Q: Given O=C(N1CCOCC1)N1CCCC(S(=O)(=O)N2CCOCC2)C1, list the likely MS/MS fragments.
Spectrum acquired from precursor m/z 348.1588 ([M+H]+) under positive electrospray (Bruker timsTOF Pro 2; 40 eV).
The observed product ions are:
"m/z","Abundance %"
"67.055","3"
"70.029","22"
"110.060","32"
"112.077","2"
"114.056","100"
"197.129","24"
"261.091","5"
